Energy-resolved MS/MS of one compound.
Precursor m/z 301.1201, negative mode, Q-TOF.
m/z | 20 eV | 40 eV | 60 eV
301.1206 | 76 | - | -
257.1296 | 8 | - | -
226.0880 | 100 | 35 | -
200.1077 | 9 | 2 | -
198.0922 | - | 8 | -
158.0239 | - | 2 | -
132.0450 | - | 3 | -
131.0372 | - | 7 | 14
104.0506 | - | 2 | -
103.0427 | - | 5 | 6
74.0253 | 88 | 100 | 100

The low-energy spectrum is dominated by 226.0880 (C14H12NO2-), the high-energy spectrum by 74.0253 (C2H4NO2-).
Q: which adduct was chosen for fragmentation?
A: [M-H]-
Q: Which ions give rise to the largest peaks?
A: 226.0880 C14H12NO2-, 74.0253 C2H4NO2-
Q: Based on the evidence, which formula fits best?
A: C16H18N2O4
Q: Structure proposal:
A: O=C(O)CNC(=O)Cc1ccc(NC(=O)C2CC=CC2)cc1
